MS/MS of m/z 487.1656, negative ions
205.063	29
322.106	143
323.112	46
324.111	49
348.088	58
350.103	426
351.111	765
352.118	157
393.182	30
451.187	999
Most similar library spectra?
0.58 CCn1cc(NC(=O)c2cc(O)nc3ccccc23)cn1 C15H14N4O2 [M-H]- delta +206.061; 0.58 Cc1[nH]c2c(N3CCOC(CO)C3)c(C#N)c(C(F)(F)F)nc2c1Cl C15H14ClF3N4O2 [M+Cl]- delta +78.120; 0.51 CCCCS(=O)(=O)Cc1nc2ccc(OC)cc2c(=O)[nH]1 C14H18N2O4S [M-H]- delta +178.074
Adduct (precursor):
[M+Cl]-
Best-fit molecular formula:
C26H24N6O2
What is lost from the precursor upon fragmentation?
ClH (hydrogen chloride) to 451.187
Chemical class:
Diazanaphthalenes / Benzodiazines
What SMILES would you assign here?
O=C(COc1cccc(-c2nc(Nc3ccc4[nH]ncc4c3)c3ccccc3n2)c1)NC(C)C
Instrument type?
Orbitrap ID-X
Energy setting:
NCE 15/20/60 merged
